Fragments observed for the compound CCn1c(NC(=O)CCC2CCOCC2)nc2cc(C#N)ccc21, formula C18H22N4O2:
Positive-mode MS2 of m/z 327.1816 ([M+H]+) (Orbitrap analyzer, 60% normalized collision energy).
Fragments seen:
M, 5-30%	67.054 [C5H7+], 95.085 [C7H11+], 79.054 [C6H7+], 93.070 [C7H9+], 158.059 [C8H6N4+]
S, 30-100%	159.066 [C8H7N4+], 91.054 [C7H7+], 187.098 [C10H11N4+]
